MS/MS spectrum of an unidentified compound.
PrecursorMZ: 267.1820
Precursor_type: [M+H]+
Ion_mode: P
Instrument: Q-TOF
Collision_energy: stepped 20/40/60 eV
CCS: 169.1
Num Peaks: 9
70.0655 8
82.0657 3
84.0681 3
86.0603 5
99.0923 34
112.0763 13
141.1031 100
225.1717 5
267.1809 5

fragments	225.1717 C11H21N4O+, 141.1031 C7H13N2O+, 112.0763 C6H10NO+, 99.0923 C5H11N2+, 70.0655 C4H8N+
neutral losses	C2H2O (ketene) to 225.1717
formula	C13H22N4O2
rdbe	5
smiles	C1CN(Cc2nnc(C(C)(C)C)o2)CCN1C(C)=O
